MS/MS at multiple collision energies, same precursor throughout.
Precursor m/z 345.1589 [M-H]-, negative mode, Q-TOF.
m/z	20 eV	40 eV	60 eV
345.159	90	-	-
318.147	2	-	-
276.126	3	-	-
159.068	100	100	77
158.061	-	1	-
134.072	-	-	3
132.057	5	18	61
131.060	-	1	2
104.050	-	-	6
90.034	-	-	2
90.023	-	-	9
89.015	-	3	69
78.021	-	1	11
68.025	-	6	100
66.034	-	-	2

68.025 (C2H2N3-) becomes the base peak at high energy, while 159.068 (C8H7N4-) holds that role at low energy.
Best-fit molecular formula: C18H18N8. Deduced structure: c1ncn(Cc2ccc(CNc3ccc4nnc(C5CC5)n4n3)cc2)n1.
